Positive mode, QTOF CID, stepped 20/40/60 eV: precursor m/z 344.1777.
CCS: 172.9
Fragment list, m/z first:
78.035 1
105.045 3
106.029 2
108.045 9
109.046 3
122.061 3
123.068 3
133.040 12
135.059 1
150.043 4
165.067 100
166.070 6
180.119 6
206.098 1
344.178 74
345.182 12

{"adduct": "[M+H]+", "formula": "C19H22FN3O2", "smiles": "COc1ccc(CNC(=O)N2CCCC2Cc2ccc(F)cc2)cn1"}
